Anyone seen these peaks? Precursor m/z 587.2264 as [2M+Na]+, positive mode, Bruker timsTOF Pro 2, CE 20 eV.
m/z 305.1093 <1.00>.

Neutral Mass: 282.1191
Formula: C11H17F3N2O3
